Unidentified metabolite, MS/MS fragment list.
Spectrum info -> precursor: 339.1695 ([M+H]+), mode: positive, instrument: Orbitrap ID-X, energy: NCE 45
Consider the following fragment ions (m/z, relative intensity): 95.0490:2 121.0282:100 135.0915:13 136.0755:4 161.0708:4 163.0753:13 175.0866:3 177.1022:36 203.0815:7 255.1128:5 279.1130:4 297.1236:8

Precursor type [M+H]+; M(neutral) = 339.1695 - 1.0073 = 338.1622 Da.
Formula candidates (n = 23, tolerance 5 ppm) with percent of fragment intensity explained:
C15H23ClN6O +0.1 ppm, 40%
C14H23N6O2P +0.6 ppm, 96%
C13H19FN8O2 +2.1 ppm, 96%
C20H22N2O3 -2.4 ppm, 100%
Note: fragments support C20H22N2O3 best. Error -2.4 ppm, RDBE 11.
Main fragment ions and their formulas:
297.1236 C17H17N2O3+, loss of propene (C3H6)
177.1022 C10H13N2O+, loss of C10H10O2
163.0753 C10H11O2+, loss of C10H12N2O
135.0915 C8H11N2+, loss of C12H12O3
121.0282 C7H5O2+, loss of C13H18N2O
Substructures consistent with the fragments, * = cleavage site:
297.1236 *Oc1ccc(C(=O)Nc2ccc3c(c2)N(C(C)=O)CC3)cc1
177.1022 *Nc1ccc2c(c1)N(C(C)=O)CC2
163.0753 *C(=O)c1ccc(OC(C)C)cc1
135.0915 *Nc1ccc2c(c1)N(*)CC2
Compound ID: N-(1-acetyl-2,3-dihydro-1H-indol-6-yl)-4-(propan-2-yloxy)benzamide; molecular formula C20H22N2O3; SMILES CC(C)Oc1ccc(C(=O)Nc2ccc3c(c2)N(C(C)=O)CC3)cc1
